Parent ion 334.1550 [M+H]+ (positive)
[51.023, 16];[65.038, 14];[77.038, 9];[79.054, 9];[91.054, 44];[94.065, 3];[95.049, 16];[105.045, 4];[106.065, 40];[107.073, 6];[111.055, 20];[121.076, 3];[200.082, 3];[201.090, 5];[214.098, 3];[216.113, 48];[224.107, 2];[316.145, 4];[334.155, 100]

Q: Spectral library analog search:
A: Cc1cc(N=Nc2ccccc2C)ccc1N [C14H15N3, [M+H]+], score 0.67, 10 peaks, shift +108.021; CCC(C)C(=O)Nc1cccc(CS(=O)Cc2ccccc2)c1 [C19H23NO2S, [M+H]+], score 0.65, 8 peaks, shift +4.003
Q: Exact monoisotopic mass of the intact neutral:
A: 333.1477
Q: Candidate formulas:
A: C20H19N3O2 (0.0 ppm), C15H20ClN7 (+2.6 ppm), C15H22F3N3S (-2.8 ppm); 23 CHNOPSFCl formulas within 5 ppm
Q: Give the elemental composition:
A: C20H19N3O2
Q: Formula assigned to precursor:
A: C20H20N3O2+
Q: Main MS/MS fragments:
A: 216.113 C12H14N3O+, 106.065 C7H8N+, 91.054 C7H7+
Q: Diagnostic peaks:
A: 91.054 = benzyl/tropylium; 77.038 = phenyl
Q: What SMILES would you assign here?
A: Cc1ccc(Oc2ccc(N(C)C(=O)Cc3ccccc3)cc2)nn1
Q: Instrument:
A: Orbitrap ID-X, MSn scans merged into one pseudo-MS2
Q: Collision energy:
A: merged NCE 20/40/45/60
